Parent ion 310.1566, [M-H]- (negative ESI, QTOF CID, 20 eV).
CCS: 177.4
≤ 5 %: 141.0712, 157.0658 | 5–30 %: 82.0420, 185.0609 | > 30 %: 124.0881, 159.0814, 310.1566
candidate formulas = C18H21N3O2 (+1.6 ppm), C15H22FN3O3 (-2.1 ppm), C13H22ClN7 (+4.4 ppm), C12H23F2N3O4 (-5.7 ppm); 25 CHNOPSFCl formulas within 10 ppm
formula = C18H21N3O2
precursor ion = C18H20N3O2-
rdbe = 10
smiles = CCCn1nccc1NC(=O)C1CC12CCOc1ccccc12
